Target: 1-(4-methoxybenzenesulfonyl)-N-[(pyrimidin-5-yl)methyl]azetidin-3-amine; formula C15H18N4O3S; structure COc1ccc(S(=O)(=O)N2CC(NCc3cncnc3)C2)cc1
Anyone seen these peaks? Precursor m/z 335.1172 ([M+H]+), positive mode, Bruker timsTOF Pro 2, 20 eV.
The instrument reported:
(93.0457 3) <C5H5N2+>
(95.0607 29) <C5H7N2+>
(107.0498 3) <C7H7O+>
(119.0610 5) <C7H7N2+>
(122.0713 8) <C6H8N3+>
(123.0446 4)
(136.0874 15) <C7H10N3+>
(148.0875 20) <C8H10N3+>
(171.0116 100) <C7H7O3S+>
(173.0076 6)
(201.1025 2)
(226.0535 20) <C10H12NO3S+>
(239.0701 28)
(241.0670 13)
(335.1179 65) <C15H19N4O3S+>
Ion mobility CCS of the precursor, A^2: 174.1
